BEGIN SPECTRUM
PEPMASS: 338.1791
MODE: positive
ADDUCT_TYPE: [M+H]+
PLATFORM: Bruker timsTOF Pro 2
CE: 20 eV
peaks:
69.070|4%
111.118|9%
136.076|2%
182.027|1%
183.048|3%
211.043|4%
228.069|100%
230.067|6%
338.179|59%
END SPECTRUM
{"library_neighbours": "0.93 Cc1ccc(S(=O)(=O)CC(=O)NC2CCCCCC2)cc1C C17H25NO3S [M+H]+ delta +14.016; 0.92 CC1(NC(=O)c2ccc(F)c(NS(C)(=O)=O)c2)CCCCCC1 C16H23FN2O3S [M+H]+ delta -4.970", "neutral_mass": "337.1712", "formula": "C18H27NO3S", "fragments": "228.069 C10H14NO3S+; 211.043 C10H11O3S+; 183.048 C9H11O2S+; 111.118 C8H15+; 69.070 C5H9+", "smiles": "CCS(=O)(=O)c1ccc(CC(=O)NC2C(C)CCCC2C)cc1"}
